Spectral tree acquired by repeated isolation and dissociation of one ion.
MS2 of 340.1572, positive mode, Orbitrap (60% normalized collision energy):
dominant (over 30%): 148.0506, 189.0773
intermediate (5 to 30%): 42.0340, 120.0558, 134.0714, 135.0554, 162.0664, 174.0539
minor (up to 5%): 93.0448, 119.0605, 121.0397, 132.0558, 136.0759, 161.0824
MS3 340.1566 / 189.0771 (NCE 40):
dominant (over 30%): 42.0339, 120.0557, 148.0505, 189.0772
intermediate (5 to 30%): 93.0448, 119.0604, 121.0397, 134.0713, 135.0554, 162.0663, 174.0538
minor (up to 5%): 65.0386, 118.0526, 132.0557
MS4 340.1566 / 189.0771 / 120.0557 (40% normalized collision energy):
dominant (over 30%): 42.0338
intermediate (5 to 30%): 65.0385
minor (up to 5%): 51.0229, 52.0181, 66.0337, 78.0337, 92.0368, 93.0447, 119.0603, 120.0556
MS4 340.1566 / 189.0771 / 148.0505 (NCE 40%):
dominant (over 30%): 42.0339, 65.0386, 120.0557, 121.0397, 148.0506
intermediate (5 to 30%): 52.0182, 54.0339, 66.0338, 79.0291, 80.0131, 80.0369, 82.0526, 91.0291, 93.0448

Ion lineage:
C18H19FN5O+, minus C9H10FN gives C9H9N4O+, minus C2H3N gives C7H6N3O+
adduct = [M+H]+
formula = C18H18FN5O
smiles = Cn1cc(-c2nn(C)cc2C(=O)Nc2ccc(F)c(C3CC3)c2)cn1
